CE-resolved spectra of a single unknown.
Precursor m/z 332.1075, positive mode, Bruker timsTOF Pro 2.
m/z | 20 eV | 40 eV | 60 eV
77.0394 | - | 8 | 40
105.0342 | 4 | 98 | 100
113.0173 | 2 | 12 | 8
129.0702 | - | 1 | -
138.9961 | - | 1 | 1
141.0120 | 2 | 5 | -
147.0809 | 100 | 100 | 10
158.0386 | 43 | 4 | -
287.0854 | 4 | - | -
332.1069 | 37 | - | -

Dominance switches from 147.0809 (C10H11O+) to 105.0342 (C7H5O+) across the collision energy range.
{"adduct": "[M+H]+", "fragments": "158.0386 C5H8N3OS+, 147.0809 C10H11O+, 113.0173 C4H5N2S+, 105.0342 C7H5O+, 77.0394 C6H5+", "formula": "C16H17N3O3S", "smiles": "NC(=O)Cc1csc(NC(=O)C2(c3ccccc3)CCCO2)n1"}
